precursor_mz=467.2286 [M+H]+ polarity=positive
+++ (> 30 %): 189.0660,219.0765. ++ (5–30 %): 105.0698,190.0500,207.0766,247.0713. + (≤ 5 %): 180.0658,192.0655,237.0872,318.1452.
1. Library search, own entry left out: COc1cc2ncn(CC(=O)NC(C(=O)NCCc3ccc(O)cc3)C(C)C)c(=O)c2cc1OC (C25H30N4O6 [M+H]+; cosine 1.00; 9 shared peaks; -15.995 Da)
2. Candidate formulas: C25H30N4O5 (-0.6 ppm), C20H39ClN4O2S2 (+2.2 ppm), C23H35N2O6P (-4.2 ppm), C29H30N4S (+4.7 ppm), C16H37F2N4O5PS (+4.9 ppm); 93 CHNOPSFCl formulas within 5 ppm
3. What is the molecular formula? C25H30N4O5
4. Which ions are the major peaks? 219.0765 C11H11N2O3+; 207.0766 C10H11N2O3+; 189.0660 C10H9N2O2+
5. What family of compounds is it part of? Amino acids, peptides, and analogues
6. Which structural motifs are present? amide; methoxy; benzene ring; pyrimidine
7. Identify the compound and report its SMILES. COc1cc2ncn(CC(=O)NC(C(=O)NCCc3ccccc3)C(C)C)c(=O)c2cc1OC
8. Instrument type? Orbitrap ID-X
9. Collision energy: NCE 60%
